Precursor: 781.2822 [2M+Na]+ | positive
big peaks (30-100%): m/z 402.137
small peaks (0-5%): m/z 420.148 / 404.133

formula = C20H21N5OS
instrument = Bruker timsTOF Pro 2
collision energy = 40 eV
ccs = 281.7
